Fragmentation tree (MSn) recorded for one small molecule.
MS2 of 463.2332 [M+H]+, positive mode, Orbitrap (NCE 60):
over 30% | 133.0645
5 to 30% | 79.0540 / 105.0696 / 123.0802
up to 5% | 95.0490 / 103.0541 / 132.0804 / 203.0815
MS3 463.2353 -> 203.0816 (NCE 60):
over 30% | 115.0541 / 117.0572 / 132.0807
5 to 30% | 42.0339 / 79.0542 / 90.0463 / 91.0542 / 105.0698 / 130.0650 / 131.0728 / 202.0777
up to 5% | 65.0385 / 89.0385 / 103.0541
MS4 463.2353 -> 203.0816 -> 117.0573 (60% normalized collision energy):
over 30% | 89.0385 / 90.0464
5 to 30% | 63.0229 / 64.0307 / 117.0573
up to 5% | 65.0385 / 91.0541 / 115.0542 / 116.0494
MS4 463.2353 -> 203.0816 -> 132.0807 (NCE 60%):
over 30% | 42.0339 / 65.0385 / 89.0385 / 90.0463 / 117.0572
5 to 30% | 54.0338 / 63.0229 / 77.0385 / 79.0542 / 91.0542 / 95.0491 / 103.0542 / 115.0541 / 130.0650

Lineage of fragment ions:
C26H31N4O4+ -(C15H20N2O2)-> C11H11N2O2+ -(C3H4NO2)-> C8H7N+
C26H31N4O4+ -(C15H20N2O2)-> C11H11N2O2+ -(C2HNO2)-> C9H10N+
1. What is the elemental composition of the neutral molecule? C26H30N4O4
2. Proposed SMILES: Cc1cc(C)cc(C(=O)N2CCCC(C(=O)NCc3cccc(C4(C)NC(=O)NC4=O)c3)C2)c1
